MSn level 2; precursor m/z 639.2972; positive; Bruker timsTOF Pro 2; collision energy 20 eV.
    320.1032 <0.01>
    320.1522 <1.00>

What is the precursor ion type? [2M+H]+
So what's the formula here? C15H18FN5O2
Q: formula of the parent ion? C30H37F2N10O4+
What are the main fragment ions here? 320.1522 C15H19FN5O2+
